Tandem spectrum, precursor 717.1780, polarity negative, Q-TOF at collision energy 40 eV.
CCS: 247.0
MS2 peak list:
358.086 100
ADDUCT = [2M-H]-
NEUTRAL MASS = 359.0936
PRECURSOR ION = C32H37Cl2F2N2O10-
FORMULA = C16H19ClFNO5
RDBE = 7
GROUPS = carboxylic acid; amide; methoxy; benzene ring; aryl fluoride; aryl chloride
SMILES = COc1cc(F)c(C(=O)NCC(C(=O)O)C2CCOCC2)c(Cl)c1
